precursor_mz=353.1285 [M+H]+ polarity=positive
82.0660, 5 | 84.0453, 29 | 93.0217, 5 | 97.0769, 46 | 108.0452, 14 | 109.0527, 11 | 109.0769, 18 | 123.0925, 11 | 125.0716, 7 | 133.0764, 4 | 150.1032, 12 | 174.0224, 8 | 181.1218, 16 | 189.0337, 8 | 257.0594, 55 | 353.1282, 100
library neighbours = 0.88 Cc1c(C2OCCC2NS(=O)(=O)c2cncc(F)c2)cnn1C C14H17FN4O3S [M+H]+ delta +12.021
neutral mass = 352.1205
formula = C15H20N4O4S
fragments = 257.0594 C10H13N2O4S+; 97.0769 C5H9N2+; 84.0453 C4H6NO+
groups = methoxy; sulfonamide; pyridine; pyrazole
smiles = c1c(OC)cncc1S(=O)(=O)NC1CCOC1c1cnn(C)c1C
instrument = Bruker timsTOF Pro 2
collision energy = stepped 20/40/60 eV
ccs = 181.9
